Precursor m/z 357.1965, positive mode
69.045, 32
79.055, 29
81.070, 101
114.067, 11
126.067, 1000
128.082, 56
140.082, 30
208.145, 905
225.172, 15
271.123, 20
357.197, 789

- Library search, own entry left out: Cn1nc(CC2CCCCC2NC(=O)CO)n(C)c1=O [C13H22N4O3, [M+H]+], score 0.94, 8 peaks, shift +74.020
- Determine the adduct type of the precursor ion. [M+H]+
- Neutral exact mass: 356.1882
- Formula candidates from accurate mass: C16H28N4O3S (+2.8 ppm), C10H29N8O2PS (+5.7 ppm), C13H26F2N4O5 (+5.9 ppm), C13H32N4O3S2 (-6.6 ppm), C11H26F2N8OS (-7.3 ppm); 46 CHNOPSFCl formulas within 10 ppm
- Formula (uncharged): C16H28N4O3S
- Deduce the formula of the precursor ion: C16H29N4O3S+
- Top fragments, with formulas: 208.145 C11H18N3O+; 128.082 C5H10N3O+; 126.067 C5H8N3O+; 81.070 C6H9+
- Tentative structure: C1(Cc2nn(C)c(=O)n2C)CCCCC1NS(=O)(=O)CC1CCC1
- Instrument: Bruker timsTOF Pro 2
- Collision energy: 20/40/60 eV combined
- CCS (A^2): 180.8
